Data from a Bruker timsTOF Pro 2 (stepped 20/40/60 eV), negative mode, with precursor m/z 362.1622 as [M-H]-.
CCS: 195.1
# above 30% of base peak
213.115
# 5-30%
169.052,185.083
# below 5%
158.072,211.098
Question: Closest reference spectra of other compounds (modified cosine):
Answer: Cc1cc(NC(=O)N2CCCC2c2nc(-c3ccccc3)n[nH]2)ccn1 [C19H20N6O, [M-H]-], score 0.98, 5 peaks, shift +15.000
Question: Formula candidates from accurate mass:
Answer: C20H21N5O2 (-0.1 ppm), C10H27F2N7OS2 (+2.3 ppm), C16H27ClFN3O3 (-8.3 ppm); 52 CHNOPSFCl formulas within 10 ppm
Question: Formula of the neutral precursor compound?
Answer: C20H21N5O2
Question: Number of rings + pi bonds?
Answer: 13
Question: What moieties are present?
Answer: methoxy; urea; benzene ring; pyrrolidine
Question: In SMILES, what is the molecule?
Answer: N1(C(=O)Nc2ccc(OC)cc2)CCCC1c1nc(-c2ccccc2)n[nH]1
